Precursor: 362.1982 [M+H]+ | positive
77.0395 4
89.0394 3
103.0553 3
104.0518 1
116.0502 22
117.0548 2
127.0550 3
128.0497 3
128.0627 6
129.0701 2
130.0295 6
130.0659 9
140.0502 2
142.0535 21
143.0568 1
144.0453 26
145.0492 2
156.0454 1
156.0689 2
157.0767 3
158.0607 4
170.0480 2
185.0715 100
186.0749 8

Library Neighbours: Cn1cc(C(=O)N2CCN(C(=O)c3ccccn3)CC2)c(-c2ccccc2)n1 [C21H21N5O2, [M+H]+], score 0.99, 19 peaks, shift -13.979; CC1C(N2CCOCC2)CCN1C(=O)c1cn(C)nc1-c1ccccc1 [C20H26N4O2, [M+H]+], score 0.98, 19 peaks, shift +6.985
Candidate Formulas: C21H23N5O (+1.8 ppm), C17H31NO5S (-3.8 ppm), C19H33Cl2NO (-8.3 ppm); 42 CHNOPSFCl formulas within 10 ppm
Formula: C21H23N5O
Fragments: 185.0715 C11H9N2O+, 142.0535 C9H6N2+, 130.0659 C9H8N+, 116.0502 C8H6N+, 77.0395 C6H5+
Diagnostic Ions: 77.0395 = phenyl
Groups: amide, tertiary amine, benzene ring, pyridine, piperazine, pyrazole
Smiles: Cn1cc(C(=O)N2CCN(Cc3ccccn3)CC2)c(-c2ccccc2)n1
Instrument: Bruker timsTOF Pro 2
Collision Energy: 60 eV
Ccs: 188.1
